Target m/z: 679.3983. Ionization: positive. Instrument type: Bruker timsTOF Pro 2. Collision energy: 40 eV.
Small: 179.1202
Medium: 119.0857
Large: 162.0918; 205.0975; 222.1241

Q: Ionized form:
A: [2M+H]+
Q: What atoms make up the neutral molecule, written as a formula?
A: C20H25N3O2
Q: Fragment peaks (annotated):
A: 222.1241 C11H16N3O2+, 205.0975 C11H13N2O2+, 162.0918 C10H12NO+, 119.0857 C9H11+
Q: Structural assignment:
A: CC(=O)Nc1cccc(C(C)NC(=O)NC(C)c2ccccc2C)c1
